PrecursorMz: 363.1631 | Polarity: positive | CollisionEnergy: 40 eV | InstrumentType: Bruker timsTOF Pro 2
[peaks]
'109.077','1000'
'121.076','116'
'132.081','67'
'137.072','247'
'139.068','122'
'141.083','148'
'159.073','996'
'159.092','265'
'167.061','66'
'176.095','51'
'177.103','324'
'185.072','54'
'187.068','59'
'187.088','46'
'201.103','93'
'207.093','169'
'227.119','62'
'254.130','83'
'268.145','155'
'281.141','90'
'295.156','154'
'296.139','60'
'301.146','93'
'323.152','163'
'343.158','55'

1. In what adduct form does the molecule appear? [M+H]+
2. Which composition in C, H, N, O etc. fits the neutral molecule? C18H20F2N4O2
3. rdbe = 10
4. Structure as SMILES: Cc1nn(C(F)F)c(C)c1CC(=O)Nc1ccc2c(c1)CCCC(=O)N2
